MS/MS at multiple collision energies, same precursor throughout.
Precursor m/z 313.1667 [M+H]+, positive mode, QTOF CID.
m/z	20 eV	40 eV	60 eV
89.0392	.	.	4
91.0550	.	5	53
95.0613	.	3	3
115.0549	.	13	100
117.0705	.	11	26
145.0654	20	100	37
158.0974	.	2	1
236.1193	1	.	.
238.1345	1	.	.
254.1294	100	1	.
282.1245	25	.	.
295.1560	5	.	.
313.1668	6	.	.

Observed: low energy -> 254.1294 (C15H16N3O+) base peak; high energy -> 115.0549 (C9H7+) base peak.
Q: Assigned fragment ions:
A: 282.1245 C16H16N3O2+; 254.1294 C15H16N3O+; 145.0654 C10H9O+; 117.0705 C9H9+; 115.0549 C9H7+; 91.0550 C7H7+
Q: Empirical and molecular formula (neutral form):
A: C17H20N4O2
Q: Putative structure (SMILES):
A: O=C(NC(Cc1c[nH]cn1)C(=O)NC)c1cccc(C2CC2)c1
